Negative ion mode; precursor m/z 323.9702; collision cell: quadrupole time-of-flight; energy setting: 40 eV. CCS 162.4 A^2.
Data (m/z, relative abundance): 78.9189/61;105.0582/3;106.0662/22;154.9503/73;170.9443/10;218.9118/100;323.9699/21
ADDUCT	[M-H]-
NEUTRAL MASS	324.9772
PRECURSOR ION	C13H11BrNO2S-
FRAGMENTS	218.9118 C6H4BrO2S-, 154.9503 C6H4Br-, 106.0662 C7H8N-, 78.9189 Br-
DIAGNOSTIC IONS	78.9189 = bromide
FORMULA	C13H12BrNO2S
RDBE	8
GROUPS	aniline nitrogen, sulfonamide, benzene ring, aryl bromide
SMILES	c1cc(S(=O)(=O)Nc2ccccc2C)ccc1Br
